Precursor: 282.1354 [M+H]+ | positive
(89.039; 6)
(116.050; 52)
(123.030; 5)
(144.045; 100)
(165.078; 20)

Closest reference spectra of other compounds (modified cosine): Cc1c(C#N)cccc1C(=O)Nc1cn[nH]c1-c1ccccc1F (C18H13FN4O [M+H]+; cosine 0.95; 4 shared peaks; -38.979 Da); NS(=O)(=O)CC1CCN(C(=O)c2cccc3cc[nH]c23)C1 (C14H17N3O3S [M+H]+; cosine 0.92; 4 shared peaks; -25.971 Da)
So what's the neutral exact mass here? 281.1277
Possible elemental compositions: C12H24FNOS2 (-0.8 ppm), C15H15N5O (+1.6 ppm), C9H17F2N5O3 (-6.5 ppm); 17 CHNOPSFCl formulas within 10 ppm
Which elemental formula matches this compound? C15H15N5O
Structure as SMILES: O=C(Nc1nnc2n1CCCC2)c1cc2ccccn2c1
Which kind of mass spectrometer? Bruker timsTOF Pro 2
Collision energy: 40 eV
CCS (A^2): 166.9
